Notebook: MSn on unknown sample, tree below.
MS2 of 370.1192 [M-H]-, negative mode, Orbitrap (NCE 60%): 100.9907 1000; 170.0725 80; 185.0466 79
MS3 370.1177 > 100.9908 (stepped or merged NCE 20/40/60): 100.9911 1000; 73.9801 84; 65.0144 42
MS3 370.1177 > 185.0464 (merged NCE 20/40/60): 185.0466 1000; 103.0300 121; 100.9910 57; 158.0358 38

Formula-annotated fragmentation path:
C17H17ClN7O- -(C14H15N5O)-> C3H2ClN2-
C17H17ClN7O- -(C8H12ClN3)-> C9H5N4O-
1. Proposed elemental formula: C17H18ClN7O
2. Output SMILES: O=C(Nc1cn[nH]c1-c1ccccn1)c1nn(C2CCNCC2)cc1Cl
